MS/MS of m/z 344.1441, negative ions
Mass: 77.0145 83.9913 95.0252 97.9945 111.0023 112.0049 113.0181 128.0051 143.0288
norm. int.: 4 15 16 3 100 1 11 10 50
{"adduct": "[M-H]-", "candidate_formulas": "C18H23N3O2S (+0.8 ppm), C11H23N9S2 (-1.2 ppm), C20H21F2NO2 (-7.7 ppm); 57 CHNOPSFCl formulas within 10 ppm", "formula": "C18H23N3O2S", "precursor_ion": "C18H22N3O2S-", "fragments": "143.0288 C5H7N2OS-; 128.0051 C4H4N2OS-; 113.0181 C4H5N2S-; 111.0023 C4H3N2S-; 83.9913 C3H2NS-", "smiles": "C(=O)(NCC1CCc2ccccc2CC1)Nc1nc(COC)cs1", "instrument": "Bruker timsTOF Pro 2", "collision_energy": "40 eV", "ccs": "193.9"}
